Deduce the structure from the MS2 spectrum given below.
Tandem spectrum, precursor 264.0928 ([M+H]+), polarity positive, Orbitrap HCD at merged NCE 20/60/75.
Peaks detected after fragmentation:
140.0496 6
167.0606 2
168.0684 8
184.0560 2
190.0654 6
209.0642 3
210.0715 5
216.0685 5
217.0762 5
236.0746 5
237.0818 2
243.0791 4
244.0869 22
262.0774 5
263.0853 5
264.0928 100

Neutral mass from [M+H]+: 264.0928 - 1.0073 = 263.0855 Da.
Candidates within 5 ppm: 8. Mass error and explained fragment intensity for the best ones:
C6H8F3N9 +0.2 ppm, 87%
C9H18N3O2PS -0.8 ppm, 47%
C8H14FN5O2S +1.1 ppm, 70%
C16H10FN3 -1.3 ppm, 97%
C10H18ClN3OS -1.5 ppm, 29%
Note: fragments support C16H10FN3 best. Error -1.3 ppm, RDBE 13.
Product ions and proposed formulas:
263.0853 C16H10FN3+, loss of H
244.0869 C16H10N3+, loss of hydrogen fluoride (FH)
243.0791 C16H9N3+, loss of FH2
168.0684 C11H8N2+, loss of C5H3FN
Best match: Fc1ccc(-c2ccc3c(c2)[nH]c2ccncc23)cn1 [C16H10FN3]
